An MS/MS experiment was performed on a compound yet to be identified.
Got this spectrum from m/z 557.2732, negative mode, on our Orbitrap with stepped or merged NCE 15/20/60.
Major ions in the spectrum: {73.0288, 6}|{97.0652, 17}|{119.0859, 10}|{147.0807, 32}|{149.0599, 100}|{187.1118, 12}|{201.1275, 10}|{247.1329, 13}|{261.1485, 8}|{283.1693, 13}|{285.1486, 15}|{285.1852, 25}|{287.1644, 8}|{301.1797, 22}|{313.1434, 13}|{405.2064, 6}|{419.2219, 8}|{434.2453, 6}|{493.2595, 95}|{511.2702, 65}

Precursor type [M+HCOO]-; M(neutral) = 557.2732 - 44.9982 = 512.2750 Da.
5 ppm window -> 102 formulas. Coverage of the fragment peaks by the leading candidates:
C28H39F3O5 +0.1 ppm, 87%
C29H43F3S2 -1.6 ppm, 87%
C30H40O7 -4.7 ppm, 100%
The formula C30H40O7 best accounts for the observed fragments, at -4.7 ppm and RDBE 11.
Sub-formulas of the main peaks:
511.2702 C30H39O7-, loss of formic acid from the adduct (CH2O2)
493.2595 C30H37O6-, loss of CH4O3
313.1434 C19H21O4-, loss of C12H20O5
301.1797 C19H25O3-, loss of C12H16O6
285.1852 C19H25O2-, loss of C12H16O7
285.1486 C18H21O3-, loss of C13H20O6
149.0599 C9H9O2-, loss of C22H32O7
147.0807 C10H11O-, loss of C21H30O8
97.0652 C6H9O-, loss of C25H32O8
NP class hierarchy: Terpenoids; Triterpenoids
Known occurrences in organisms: Ganoderma lucidum, Ganoderma applanatum, Polyporus lipsiensis
Answer: Ganoderenic Acid D; C30H40O7; CC(=CC(=O)CC(C)C(=O)O)C1CC(=O)C2(C)C3=C(C(=O)CC12C)C1(C)CCC(=O)C(C)(C)C1CC3O
